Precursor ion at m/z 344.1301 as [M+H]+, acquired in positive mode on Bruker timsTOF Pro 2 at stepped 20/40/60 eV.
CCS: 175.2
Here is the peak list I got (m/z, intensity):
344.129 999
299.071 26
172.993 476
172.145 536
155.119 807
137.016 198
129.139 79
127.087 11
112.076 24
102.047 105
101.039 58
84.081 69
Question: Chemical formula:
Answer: C16H23Cl2N3O
Question: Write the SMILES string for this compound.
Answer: CC(NC(=O)N1CCC(CN(C)C)C1)c1ccc(Cl)cc1Cl
